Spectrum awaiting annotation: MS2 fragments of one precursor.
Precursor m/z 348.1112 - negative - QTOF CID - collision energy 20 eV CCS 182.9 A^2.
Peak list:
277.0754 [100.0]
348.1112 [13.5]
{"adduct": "[M-H]-", "formula": "C17H20ClN3O3", "smiles": "O=C1CCN(CC(=O)NC2(c3ccc(Cl)cc3)CCCC2)C(=O)N1", "name": "N-[1-(4-chlorophenyl)cyclopentyl]-2-(2,4-dioxo-1,3-diazinan-1-yl)acetamide"}
